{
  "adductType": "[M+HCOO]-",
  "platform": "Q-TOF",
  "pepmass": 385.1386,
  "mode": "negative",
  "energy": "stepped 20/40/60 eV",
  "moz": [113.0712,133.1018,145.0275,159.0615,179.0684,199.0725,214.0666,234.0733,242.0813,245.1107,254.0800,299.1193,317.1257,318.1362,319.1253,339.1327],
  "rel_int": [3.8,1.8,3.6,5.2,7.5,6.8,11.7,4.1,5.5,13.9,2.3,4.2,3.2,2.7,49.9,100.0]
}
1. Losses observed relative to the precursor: CH2O2 (formic acid from the adduct) to 339.1327
2. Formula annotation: C17H19F3N2O2
3. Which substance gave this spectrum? N-methyl-1-(1-{[4-(trifluoromethyl)phenyl]methyl}cyclopropanecarbonyl)azetidine-3-carboxamide
4. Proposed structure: CNC(=O)C1CN(C(=O)C2(Cc3ccc(C(F)(F)F)cc3)CC2)C1
